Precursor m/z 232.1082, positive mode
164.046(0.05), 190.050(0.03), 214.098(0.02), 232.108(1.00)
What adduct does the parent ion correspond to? [M+H]+
Provide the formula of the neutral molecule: C12H13N3O2
Parent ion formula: C12H14N3O2+
Detected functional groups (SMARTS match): carboxylic acid; pyridine; pyrazole
Any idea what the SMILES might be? c1cnccc1-n1nc(C(=O)O)cc1C(C)C
Instrument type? Orbitrap ID-X
CE: NCE 20
